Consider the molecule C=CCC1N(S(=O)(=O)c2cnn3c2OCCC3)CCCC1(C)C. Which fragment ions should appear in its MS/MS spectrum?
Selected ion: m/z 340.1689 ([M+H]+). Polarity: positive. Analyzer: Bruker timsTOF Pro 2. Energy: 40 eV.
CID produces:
95.0858 (9, C7H11+), 112.1127 (9, C7H14N+), 123.0556 (9, C6H7N2O+), 124.0629 (9, C6H8N2O+), 139.0506 (20), 158.9863 (21, C4H3N2O3S+), 187.0176 (100)
Collision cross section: 179.2
